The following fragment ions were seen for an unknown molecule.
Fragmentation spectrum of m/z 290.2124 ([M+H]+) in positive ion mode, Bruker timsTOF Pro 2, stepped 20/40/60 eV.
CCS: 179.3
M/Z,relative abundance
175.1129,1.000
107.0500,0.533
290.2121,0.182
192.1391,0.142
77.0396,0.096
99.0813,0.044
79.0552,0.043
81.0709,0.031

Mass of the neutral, [M+H]+ basis: 290.2124 - 1.0073 = 289.2051 Da
10 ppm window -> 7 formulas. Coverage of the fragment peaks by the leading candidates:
C18H27NO2 +3.3 ppm, 100%
C13H28ClN5 +6.2 ppm, 83%
C11H24FN7O +8.6 ppm, 67%
Evidence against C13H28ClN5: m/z 99.0813 is matched only by C6H11O+ from C18H27NO2.
Most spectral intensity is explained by C18H27NO2; it sits at +3.3 ppm with RDBE 6.
How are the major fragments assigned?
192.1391 C12H18NO+, loss of C6H10O
175.1129 C12H15O+, loss of C6H13NO
107.0500 C7H7O+, loss of C11H21NO
99.0813 C6H11O+, loss of C12H17NO
81.0709 C6H9+, loss of C12H19NO2
79.0552 C6H7+, loss of C12H21NO2
77.0396 C6H5+, loss of C12H23NO2; phenyl
Product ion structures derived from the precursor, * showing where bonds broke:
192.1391 *NCc1cccc(OC2CCCC2)c1
175.1129 *Cc1cccc(OC2CCCC2)c1
107.0500 *Cc1cccc(O*)c1
99.0813 *C1(C)CCOCC1
Annotated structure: N-{[3-(cyclopentyloxy)phenyl]methyl}-4-methyloxan-4-amine (C18H27NO2), CC1(NCc2cccc(OC3CCCC3)c2)CCOCC1
